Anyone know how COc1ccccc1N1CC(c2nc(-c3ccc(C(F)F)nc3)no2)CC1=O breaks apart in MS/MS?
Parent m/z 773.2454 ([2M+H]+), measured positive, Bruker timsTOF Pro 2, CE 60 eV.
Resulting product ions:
387.127 (999) C19H17F2N4O3+ / 190.086 (223) C11H12NO2+ / 170.053 (138) C7H6F2N3+ / 162.092 (100) C10H12NO+ / 136.076 (605) C8H10NO+ / 121.053 (31) / 120.046 (25)
Ion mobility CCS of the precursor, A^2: 257.3
